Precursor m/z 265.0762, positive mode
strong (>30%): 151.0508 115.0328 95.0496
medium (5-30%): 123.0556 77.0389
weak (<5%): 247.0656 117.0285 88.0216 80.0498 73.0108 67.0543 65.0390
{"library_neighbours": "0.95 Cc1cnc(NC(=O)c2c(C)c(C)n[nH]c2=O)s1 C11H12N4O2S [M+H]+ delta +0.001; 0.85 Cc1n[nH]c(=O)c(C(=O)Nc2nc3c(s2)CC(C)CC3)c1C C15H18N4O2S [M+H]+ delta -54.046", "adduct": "[M+H]+", "formula": "C11H12N4O2S", "fragments": "151.0508 C7H7N2O2+; 123.0556 C6H7N2O+; 115.0328 C4H7N2S+", "groups": "amide, thiazole", "smiles": "n1c(C)csc1NC(=O)c1c(C)c(C)n[nH]c1=O", "instrument": "Bruker timsTOF Pro 2", "collision_energy": "40 eV", "ccs": "155.2"}
